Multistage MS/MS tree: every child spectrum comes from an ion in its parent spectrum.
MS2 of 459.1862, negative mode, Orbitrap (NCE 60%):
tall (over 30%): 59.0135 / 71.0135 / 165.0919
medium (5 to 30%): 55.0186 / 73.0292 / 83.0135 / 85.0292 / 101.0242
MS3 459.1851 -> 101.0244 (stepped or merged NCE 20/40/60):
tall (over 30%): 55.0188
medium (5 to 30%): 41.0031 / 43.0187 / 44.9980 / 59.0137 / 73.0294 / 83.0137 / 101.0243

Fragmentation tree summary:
C21H31O11- -(C17H26O8)-> C4H5O3-
Adduct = [M-H]-
Formula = C21H32O11
Np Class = Shikimates and Phenylpropanoids; Phenylethanoids (C6-C2); Phenylethanoids
Smiles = CC(CCc1ccc(O)cc1)OC1OC(COC2OCC(O)(CO)C2O)C(O)C(O)C1O
Main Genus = Betula
